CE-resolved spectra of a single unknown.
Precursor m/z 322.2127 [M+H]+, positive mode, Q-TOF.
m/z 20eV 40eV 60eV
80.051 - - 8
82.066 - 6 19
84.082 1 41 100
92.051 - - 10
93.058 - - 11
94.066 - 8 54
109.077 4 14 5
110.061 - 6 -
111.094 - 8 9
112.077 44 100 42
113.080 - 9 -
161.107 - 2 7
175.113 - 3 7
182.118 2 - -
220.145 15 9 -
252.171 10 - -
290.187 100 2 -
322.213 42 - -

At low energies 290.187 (C16H24N3O2+) dominates the spectrum; 84.082 (C5H10N+) does so at high energies.
- What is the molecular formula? C17H27N3O3
- Resolved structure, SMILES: CCCC(=O)N1CCC(c2nc(C(C)(OC)C3CC3)no2)CC1
